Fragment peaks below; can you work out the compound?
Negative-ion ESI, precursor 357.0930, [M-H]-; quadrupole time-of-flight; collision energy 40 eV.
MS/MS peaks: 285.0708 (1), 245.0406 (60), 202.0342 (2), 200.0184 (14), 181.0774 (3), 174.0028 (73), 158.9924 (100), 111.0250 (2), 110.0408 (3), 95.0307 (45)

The [M-H]- assignment implies a neutral mass of 357.0930 + 1.0073 = 358.1003 Da.
Tolerance 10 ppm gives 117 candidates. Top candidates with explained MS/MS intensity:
C14H17F2N4O3P -1.0 ppm, 100%
C15H19FN2O5S +1.1 ppm, 100%
C13H21F3N2O2S2 +1.7 ppm, 99%
C12H20F2N2O6S -2.1 ppm, 99%
C16H15FN6OS -2.6 ppm, 100%
The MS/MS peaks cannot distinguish C15H19FN2O5S from C14H17F2N4O3P. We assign C15H19FN2O5S (+1.1 ppm error, RDBE 7).
Peak-by-peak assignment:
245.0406 C9H10FN2O3S-, loss of C6H8O2
200.0184 C8H7FNO2S-, loss of C7H11NO3
174.0028 C6H5FNO2S-, loss of C9H13NO3
158.9924 C6H4FO2S-, loss of C9H14N2O3
95.0307 C6H4F-, loss of C9H14N2O5S
All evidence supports C15H19FN2O5S with the connectivity c1(S(=O)(=O)NC(C)C(=O)NC2(CC(=O)O)CCC2)ccc(F)cc1.
